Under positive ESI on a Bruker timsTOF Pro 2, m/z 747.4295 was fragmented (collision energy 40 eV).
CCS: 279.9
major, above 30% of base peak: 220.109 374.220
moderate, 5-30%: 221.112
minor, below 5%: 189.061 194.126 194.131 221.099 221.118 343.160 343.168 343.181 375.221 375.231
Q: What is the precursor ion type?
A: [2M+H]+
Q: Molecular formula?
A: C19H27N5O3
Q: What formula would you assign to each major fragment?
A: 374.220 C19H28N5O3+; 220.109 C11H14N3O2+
Q: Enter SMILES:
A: Cc1noc(C)c1CC(C)NC(=O)C1CCC(=O)N(C)C1c1cnn(C)c1
